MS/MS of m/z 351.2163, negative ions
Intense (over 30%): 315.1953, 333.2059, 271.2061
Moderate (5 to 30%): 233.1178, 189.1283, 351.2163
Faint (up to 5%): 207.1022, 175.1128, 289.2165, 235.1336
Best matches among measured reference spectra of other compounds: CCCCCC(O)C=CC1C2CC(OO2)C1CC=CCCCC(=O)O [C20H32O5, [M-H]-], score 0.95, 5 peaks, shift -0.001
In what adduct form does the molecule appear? [M-H]-
Formula: C20H32O5
Fragment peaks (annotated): 333.2059 C20H29O4-, 315.1953 C20H27O3-, 271.2061 C19H27O-, 233.1178 C14H17O3-, 189.1283 C13H17O-
In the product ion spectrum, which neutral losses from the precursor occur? H2O (water) to 333.2059; H4O2 (two waters) to 315.1953
Please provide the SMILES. CCCCCC(O)C=CC1C(O)CC(=O)C1CC=CCCCC(=O)O
Known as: Prostaglandin E2
In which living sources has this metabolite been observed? Larix sibirica, Populus candicans, among others
Instrument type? Orbitrap ID-X
Which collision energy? 15% (normalized)
